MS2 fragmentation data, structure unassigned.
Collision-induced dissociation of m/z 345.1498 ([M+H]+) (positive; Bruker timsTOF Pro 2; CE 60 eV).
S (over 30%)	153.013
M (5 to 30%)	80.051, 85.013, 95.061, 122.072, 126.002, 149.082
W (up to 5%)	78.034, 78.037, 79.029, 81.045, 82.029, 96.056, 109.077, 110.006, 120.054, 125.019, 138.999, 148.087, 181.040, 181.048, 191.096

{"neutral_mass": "344.1419", "precursor_ion": "C16H21N6OS+", "fragments": "153.013 C6H5N2OS+; 149.082 C7H9N4+; 122.072 C6H8N3+", "formula": "C16H20N6OS", "rdbe": "10", "groups": "aniline nitrogen; urea; piperazine; thiazole; pyrimidine", "smiles": "c1(N2CCN(C(=O)Nc3nc(C4CCC4)cs3)CC2)ncccn1"}
